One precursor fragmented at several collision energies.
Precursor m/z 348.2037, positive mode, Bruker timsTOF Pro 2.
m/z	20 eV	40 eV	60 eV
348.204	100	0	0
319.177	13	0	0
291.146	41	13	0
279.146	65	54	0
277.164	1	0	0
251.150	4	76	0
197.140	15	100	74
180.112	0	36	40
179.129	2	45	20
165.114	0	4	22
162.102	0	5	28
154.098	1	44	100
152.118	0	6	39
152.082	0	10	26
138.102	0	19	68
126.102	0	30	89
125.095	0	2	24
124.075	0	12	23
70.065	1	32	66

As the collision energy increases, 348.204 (C17H26N5O3+) gives way to 154.098 (C7H12N3O+) as the dominant ion.
Which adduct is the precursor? [M+H]+. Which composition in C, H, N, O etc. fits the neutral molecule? C17H25N5O3. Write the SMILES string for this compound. CCCc1n[nH]c(C2CN(C(=O)C3CC(=O)N(C4CC4)C3)CCO2)n1.
